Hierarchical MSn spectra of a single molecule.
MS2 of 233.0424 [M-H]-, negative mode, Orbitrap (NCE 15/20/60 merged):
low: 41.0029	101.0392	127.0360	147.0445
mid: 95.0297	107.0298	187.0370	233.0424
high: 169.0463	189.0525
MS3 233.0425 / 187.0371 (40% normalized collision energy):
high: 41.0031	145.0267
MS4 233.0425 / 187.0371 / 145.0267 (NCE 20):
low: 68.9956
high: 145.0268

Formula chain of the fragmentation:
C10H8F3O3-, minus CH2O2 gives C9H6F3O-, minus C2H2O gives C7H4F3-
Q: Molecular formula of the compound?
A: C10H9F3O3
Q: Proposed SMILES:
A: CC(O)(C(=O)O)c1cccc(C(F)(F)F)c1
